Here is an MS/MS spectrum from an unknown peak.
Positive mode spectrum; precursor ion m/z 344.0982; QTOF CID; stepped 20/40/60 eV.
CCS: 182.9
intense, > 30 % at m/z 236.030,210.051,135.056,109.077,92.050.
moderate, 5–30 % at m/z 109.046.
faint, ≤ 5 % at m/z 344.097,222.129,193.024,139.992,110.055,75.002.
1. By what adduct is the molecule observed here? [M+H]+
2. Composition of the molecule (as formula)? C16H14FN5OS
3. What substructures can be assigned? urea; benzene ring; pyridine; aryl fluoride
4. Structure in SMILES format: O=C(NCc1ccccn1)Nc1nnc(Cc2cccc(F)c2)s1
